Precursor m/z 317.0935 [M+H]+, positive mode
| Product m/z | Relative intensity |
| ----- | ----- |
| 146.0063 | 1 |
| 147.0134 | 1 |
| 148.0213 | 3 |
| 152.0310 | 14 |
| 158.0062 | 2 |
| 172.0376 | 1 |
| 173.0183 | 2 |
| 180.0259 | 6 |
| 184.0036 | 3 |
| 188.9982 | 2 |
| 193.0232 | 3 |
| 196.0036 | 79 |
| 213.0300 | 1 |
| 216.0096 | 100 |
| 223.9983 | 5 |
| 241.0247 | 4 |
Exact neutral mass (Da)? 316.0857. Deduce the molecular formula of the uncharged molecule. C14H15F3N2OS. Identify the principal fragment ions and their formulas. 241.0247 C10H7F2N2OS+, 223.9983 C10H4F2NOS+, 216.0096 C9H5F3NS+, 152.0310 C8H4F2N+. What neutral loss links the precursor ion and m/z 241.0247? C4H9F. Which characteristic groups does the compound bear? amide; nitrile; thioether; benzene ring; trifluoromethyl. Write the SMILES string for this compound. CC(C)(C)NC(=O)CSc1ccc(C#N)c(C(F)(F)F)c1. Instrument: Bruker timsTOF Pro 2. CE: 40 eV. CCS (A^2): 170.2.
